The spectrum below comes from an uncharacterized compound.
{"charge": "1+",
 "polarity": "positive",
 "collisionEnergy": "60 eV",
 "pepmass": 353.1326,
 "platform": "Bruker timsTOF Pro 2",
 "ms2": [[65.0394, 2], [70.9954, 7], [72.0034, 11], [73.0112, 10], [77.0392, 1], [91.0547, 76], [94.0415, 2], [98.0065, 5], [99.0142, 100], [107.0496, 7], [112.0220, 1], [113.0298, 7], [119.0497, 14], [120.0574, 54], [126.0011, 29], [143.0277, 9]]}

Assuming [M+H]+, subtracting the adduct gives 353.1326 - 1.0073 = 352.1253 Da for the neutral.
Elemental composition C20H20N2O2S (+2.2 ppm, RDBE 12), picked from 88 formulas within 10 ppm.
Here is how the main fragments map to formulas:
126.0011 C5H4NOS+, loss of C15H17NO
120.0574 C8H8O+, loss of C12H13N2OS
119.0497 C8H7O+, loss of C12H14N2OS
99.0142 C4H5NS+, loss of C16H16NO2
91.0547 C7H7+, loss of C13H14N2O2S; benzyl/tropylium
Structural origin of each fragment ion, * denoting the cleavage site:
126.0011 *C(=O)c1scnc1C
99.0142 *c1scnc1C
91.0547 *Cc1ccccc1
The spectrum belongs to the C20H20N2O2S compound Cc1ncsc1C(=O)NCCc1ccc(OCc2ccccc2)cc1.
